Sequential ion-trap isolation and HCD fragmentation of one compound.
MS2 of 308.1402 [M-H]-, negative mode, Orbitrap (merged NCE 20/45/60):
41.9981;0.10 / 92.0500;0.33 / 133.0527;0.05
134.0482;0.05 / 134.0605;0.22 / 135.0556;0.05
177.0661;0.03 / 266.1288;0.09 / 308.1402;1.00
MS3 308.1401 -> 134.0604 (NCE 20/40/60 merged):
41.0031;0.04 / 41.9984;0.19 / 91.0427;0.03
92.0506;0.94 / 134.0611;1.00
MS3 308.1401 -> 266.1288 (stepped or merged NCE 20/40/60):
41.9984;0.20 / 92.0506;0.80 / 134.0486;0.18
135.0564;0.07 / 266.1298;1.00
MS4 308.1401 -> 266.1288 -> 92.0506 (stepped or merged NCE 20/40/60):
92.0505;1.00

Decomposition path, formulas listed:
C18H18N3O2- -(C10H10N2O)-> C8H8NO-
C18H18N3O2- -(C2H2O)-> C16H16N3O- -(C10H10N2O)-> C6H6N-
1. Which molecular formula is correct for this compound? C18H19N3O2
2. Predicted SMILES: CC(=O)Nc1ccc(C(=O)NCc2ccc(C3CC3)nc2)cc1
3. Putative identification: N-[(6-cyclopropylpyridin-3-yl)methyl]-4-acetamidobenzamide
